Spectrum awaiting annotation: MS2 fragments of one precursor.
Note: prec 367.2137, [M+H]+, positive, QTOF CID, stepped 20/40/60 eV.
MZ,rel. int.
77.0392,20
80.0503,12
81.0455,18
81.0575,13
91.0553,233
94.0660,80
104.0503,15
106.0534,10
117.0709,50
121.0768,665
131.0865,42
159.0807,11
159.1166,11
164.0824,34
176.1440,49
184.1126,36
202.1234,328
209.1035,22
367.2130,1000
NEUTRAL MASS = 366.2056
FORMULA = C21H26N4O2
RDBE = 11
GROUPS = amide, benzene ring, piperidine, pyrazole
SMILES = CC1CCN(C(=O)C(=O)NC2CCc3[nH]ncc3C2)CC1c1ccccc1
